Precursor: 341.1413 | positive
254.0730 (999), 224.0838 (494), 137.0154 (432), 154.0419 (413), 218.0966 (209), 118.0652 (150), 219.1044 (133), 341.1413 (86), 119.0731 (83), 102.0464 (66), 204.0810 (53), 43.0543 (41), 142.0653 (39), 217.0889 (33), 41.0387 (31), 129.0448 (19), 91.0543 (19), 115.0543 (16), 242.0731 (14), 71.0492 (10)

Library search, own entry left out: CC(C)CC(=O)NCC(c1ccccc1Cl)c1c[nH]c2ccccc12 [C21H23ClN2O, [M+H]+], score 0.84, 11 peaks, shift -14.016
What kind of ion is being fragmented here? [M+H]+
Candidate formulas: C11H17FN10S (-0.6 ppm), C20H21ClN2O (-0.6 ppm), C17H24O5S (-1.2 ppm), C12H25ClN4O3S (+1.3 ppm), C17H22ClFN2O2 (-4.0 ppm); 29 CHNOPSFCl formulas within 5 ppm
Determine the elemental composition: C20H21ClN2O
Assigned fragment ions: 254.0730 C16H13ClN+; 224.0838 C12H15ClNO+; 219.1044 C16H13N+; 218.0966 C16H12N+; 154.0419 C8H9ClN+; 137.0154 C8H6Cl+; 119.0731 C8H9N+; 118.0652 C8H8N+
Classification: Indoles and derivatives / Indoles
Predicted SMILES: CC(C)C(=O)NCC(c1ccccc1Cl)c1c[nH]c2ccccc12
Which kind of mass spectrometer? Orbitrap ID-X
Collision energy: stepped or merged NCE 15/20/60
